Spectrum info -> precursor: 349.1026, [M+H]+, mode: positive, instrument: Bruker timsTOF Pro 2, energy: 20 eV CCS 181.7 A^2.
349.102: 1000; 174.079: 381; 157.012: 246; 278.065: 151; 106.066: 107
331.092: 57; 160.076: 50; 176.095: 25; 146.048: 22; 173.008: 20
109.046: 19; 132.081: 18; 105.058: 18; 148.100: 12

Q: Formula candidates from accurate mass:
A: C17H17FN2O3S (+2.7 ppm), C8H22FN6O2PS2 (-4.0 ppm), C15H14F2N6S (-4.4 ppm), C9H21FN4O5S2 (+4.5 ppm); 108 CHNOPSFCl formulas within 10 ppm
Q: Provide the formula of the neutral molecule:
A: C17H17FN2O3S
Q: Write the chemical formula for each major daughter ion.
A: 331.092 C17H16FN2O2S+, 157.012 C7H6FOS+, 106.066 C7H8N+
Q: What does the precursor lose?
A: H2O (water) to 331.092
Q: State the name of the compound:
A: 3-fluoro-5-methyl-N-(2-oxo-1-phenylpyrrolidin-3-yl)benzene-1-sulfonamide
Q: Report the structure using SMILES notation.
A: N1(c2ccccc2)CCC(NS(=O)(=O)c2cc(C)cc(F)c2)C1=O
